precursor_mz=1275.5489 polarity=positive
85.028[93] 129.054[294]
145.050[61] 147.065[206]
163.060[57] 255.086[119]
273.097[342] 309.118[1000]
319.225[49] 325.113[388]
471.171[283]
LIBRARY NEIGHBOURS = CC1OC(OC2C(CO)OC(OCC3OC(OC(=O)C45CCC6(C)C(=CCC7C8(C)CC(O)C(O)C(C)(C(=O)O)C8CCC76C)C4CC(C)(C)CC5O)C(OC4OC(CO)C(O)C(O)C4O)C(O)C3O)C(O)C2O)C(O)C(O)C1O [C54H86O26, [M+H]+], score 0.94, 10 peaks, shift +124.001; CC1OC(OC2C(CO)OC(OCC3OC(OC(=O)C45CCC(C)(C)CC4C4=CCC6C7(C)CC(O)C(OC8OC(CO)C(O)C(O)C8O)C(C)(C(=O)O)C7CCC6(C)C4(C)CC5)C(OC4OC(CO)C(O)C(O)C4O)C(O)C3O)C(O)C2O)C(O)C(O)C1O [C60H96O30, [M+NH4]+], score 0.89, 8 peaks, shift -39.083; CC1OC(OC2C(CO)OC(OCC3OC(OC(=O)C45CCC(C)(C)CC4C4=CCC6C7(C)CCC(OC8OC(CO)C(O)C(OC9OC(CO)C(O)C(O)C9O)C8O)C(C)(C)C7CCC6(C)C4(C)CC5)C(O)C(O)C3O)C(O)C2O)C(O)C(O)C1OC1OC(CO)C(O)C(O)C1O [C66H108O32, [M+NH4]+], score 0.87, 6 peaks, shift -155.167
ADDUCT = [M+H]+
FORMULA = C56H90O32
SMILES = C1CCC2(C)C3CCC4(OC5OC(CO)C(O)C(OC6OC(CO)C(O)C(O)C6O)C5OC5OC(CO)C(O)C(O)C5O)CC3(CCC2C1(C)C(=O)OC1OC(CO)C(O)C(OC2OC(CO)C(O)C(O)C2O)C1OC1OC(C)C(O)C(O)C1O)CC4=C
NAME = Rebaudioside n
INSTRUMENT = Orbitrap ID-X
COLLISION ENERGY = 15% (normalized)
